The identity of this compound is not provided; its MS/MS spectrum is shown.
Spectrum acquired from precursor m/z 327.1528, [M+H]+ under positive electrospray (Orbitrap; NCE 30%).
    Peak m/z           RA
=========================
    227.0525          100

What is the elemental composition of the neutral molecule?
C19H22N2OS
Key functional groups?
amide; tertiary amine; benzene ring; piperazine
Elucidated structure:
Cc1ccc(Sc2ccccc2C(=O)N2CCN(C)CC2)cc1
